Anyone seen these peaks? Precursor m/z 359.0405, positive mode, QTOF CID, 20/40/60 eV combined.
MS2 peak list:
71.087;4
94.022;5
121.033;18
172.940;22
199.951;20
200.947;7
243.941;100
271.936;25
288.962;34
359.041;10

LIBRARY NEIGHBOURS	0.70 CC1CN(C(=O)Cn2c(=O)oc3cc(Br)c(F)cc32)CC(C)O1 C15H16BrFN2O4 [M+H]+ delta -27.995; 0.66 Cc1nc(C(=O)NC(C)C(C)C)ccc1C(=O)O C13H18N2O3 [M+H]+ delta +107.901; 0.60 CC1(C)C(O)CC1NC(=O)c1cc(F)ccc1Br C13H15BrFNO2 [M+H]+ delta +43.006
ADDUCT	[M+H]+
NEUTRAL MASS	358.0328
FORMULA	C14H16BrFN2O3
FRAGMENTS	288.962 C9H7BrFN2O3+, 271.936 C9H4BrFNO3+, 243.941 C8H4BrFNO2+, 199.951 C7H4BrFN+, 121.033 C7H4FN+
RDBE	7
GROUPS	amide; benzene ring; aryl fluoride; aryl bromide
NAME	2-(6-bromo-5-fluoro-2-oxo-2,3-dihydro-1,3-benzoxazol-3-yl)-N-(3-methylbutan-2-yl)acetamide
SMILES	CC(C)C(C)NC(=O)Cn1c(=O)oc2cc(Br)c(F)cc21
